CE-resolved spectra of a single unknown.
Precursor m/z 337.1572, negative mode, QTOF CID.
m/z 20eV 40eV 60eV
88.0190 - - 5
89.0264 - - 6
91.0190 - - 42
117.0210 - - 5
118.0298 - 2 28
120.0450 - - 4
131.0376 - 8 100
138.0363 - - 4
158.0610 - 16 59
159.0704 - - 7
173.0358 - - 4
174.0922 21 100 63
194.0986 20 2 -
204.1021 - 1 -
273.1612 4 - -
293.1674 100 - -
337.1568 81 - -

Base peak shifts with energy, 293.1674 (C16H22FN2O2-) first, then 131.0376 (C8H5NO-) at the top of the ramp.
adduct: [M-H]-
fragments: 293.1674 C16H22FN2O2-, 194.0986 C11H13FNO-, 174.0922 C11H12NO-, 158.0610 C10H8NO-, 131.0376 C8H5NO-, 118.0298 C7H4NO-
formula: C17H23FN2O4
name: (2S)-2-{[3-fluoro-4-(3-methylbutanamido)phenyl]formamido}-3-methylbutanoic acid
smiles: CC(C)CC(=O)Nc1ccc(C(=O)NC(C(=O)O)C(C)C)cc1F
